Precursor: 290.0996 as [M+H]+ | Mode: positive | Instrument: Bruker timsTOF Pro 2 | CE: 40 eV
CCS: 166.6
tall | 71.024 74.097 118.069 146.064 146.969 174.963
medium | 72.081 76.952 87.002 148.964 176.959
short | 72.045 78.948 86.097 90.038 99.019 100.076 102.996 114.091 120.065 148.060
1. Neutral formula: C11H19N3O2S2
2. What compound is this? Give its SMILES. CCN(CC)C(=O)CSc1nnc(OC(C)C)s1
